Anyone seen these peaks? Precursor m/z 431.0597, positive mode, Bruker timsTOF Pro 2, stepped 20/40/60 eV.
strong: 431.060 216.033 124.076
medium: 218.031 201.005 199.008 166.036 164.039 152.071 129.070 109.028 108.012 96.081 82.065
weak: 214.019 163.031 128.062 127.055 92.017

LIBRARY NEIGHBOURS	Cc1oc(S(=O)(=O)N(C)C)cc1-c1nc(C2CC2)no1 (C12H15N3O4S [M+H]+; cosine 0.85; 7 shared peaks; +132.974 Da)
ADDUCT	[M+H]+
FORMULA	C18H20Cl2N2O4S
PRECURSOR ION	C18H21Cl2N2O4S+
SMILES	c1c(Cl)cc(Cl)c2c1C(C)N(C(=O)c1cc(S(=O)(=O)N(C)C)oc1C)CC2
NAME	4-(5,7-dichloro-1-methyl-1,2,3,4-tetrahydroisoquinoline-2-carbonyl)-N,N,5-trimethylfuran-2-sulfonamide
